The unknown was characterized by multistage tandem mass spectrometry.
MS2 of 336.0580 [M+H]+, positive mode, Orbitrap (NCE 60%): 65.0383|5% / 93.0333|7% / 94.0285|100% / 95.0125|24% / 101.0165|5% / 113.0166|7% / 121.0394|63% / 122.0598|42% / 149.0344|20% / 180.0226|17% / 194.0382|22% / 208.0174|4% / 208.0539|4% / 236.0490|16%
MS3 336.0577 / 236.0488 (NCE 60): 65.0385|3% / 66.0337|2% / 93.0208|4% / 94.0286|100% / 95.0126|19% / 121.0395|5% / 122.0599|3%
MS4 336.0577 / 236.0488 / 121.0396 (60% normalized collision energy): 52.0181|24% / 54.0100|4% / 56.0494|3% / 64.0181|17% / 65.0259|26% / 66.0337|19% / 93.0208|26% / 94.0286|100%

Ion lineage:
C13H14N5O2S2+, minus C3H4N2S gives C10H10N3O2S+
1. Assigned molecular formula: C13H13N5O2S2
2. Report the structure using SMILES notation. CCn1c(SCC(=O)Nc2nccs2)nnc1-c1ccco1
3. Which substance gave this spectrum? 2-{[4-ethyl-5-(furan-2-yl)-4H-1,2,4-triazol-3-yl]sulfanyl}-N-(1,3-thiazol-2-yl)acetamide
